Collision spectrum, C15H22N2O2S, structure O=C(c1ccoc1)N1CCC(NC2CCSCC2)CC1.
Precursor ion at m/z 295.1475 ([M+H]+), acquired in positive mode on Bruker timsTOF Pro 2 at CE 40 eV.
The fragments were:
mid: m/z 178.086 124.040 101.042
high: m/z 95.013
